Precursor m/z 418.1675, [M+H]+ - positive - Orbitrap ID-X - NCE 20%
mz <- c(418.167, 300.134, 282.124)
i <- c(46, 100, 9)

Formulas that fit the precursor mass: C23H20FN5O2 (+0.3 ppm), C24H24N3O2P (-0.9 ppm), C15H30ClFN3O5P (+1.6 ppm), C20H21F2N5O3 (-2.5 ppm), C13H26F2N5O6P (+3.2 ppm); 68 CHNOPSFCl formulas within 5 ppm. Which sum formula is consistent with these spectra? C23H20FN5O2. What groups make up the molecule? amide; benzene ring; imidazole; aryl fluoride. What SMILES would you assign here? Cc1nc(-c2noc(-c3ccc(F)cc3)n2)cn1CC(=O)Nc1ccc2c(c1)CCC2.
